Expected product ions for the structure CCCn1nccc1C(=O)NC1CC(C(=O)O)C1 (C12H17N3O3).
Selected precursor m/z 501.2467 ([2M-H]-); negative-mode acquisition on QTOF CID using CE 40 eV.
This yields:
97.030 4
152.082 10
250.119 100
CCS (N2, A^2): 233.2
